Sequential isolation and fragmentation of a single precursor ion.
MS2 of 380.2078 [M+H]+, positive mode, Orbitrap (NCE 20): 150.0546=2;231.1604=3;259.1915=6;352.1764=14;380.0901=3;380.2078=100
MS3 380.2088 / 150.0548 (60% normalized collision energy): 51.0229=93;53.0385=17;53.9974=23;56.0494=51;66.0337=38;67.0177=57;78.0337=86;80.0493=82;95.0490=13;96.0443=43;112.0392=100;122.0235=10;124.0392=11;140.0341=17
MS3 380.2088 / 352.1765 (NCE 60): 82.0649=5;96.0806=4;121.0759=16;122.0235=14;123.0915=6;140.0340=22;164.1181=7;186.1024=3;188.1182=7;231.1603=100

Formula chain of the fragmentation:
C21H26N5O2+, minus C13H18N4 gives C8H8NO2+
C21H26N5O2+, minus C2H4 gives C19H22N5O2+
1. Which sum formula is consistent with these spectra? C21H25N5O2
2. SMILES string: CCOc1ncccc1C(=O)N1CC2CN(c3ccc(C4CC4)nn3)CC2C1
